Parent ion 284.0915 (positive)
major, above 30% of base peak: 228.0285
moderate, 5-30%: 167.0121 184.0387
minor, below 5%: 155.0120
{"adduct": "[M+H]+", "formula": "C11H14ClN5O2", "smiles": "c1cc2nnc(CNC(=O)OC(C)(C)C)n2nc1Cl", "instrument": "Orbitrap ID-X", "collision_energy": "NCE 15%"}
